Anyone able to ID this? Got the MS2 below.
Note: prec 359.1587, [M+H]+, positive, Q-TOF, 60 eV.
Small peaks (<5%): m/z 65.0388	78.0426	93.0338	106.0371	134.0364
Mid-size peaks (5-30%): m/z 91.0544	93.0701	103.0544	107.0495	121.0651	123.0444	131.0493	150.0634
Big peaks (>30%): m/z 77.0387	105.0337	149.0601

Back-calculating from [M+H]+, 359.1587 - 1.0073 yields a neutral mass of 358.1514 Da.
Of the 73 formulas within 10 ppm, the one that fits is C17H21F3N2O3 (+2.8 ppm, RDBE 7).
What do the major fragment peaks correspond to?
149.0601 C9H9O2+, loss of C8H13F3N2O
105.0337 C7H5O+, loss of C10H17F3N2O2
103.0544 C8H7+, loss of C9H15F3N2O3
91.0544 C7H7+, loss of C10H15F3N2O3; benzyl/tropylium
77.0387 C6H5+, loss of C11H17F3N2O3; phenyl
Our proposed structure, CC(=O)NC1CCC(C(F)(F)F)N(Cc2cccc3c2OCCO3)C1, matches the formula C17H21F3N2O3.
